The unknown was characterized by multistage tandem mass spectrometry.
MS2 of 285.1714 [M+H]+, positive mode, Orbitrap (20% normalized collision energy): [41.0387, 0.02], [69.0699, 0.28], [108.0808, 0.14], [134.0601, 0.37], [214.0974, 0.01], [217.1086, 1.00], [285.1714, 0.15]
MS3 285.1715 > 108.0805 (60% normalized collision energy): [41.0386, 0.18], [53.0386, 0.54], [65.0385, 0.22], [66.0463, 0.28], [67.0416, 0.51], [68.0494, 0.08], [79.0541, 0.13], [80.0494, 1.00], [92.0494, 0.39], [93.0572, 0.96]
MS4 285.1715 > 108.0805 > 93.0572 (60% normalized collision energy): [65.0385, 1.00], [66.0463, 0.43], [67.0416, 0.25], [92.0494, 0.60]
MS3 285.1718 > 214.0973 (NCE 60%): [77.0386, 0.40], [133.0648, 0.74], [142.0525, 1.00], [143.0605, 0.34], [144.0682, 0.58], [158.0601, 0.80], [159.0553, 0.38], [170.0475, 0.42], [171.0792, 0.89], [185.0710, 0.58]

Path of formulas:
C16H21N4O+ -(C9H11N3O)-> C7H10N+ -(CH3)-> C6H7N+
C16H21N4O+ -(C4H9N)-> C12H12N3O+
Formula: C16H20N4O
Smiles: CC(C1CC1)n1cc(NC(=O)c2cc[nH]c2C2CC2)cn1
